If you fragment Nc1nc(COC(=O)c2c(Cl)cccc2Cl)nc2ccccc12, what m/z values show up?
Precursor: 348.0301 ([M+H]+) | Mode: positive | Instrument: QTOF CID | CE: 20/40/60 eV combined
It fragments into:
INTENSE (> 30 %): [172.956, 348.030]
MODERATE (5–30 %): [144.961, 108.984, 158.072, 129.045]
CCS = 174.0
